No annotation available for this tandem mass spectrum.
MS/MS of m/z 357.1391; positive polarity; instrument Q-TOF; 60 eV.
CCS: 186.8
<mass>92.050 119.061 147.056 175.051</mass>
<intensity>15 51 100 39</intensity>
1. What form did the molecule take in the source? [M+H]+
2. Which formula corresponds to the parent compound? C18H20N4O2S
3. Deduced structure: Cc1csc(C2CCCN(C(=O)c3ccc4c(c3)[nH]c(=O)n4C)C2)n1
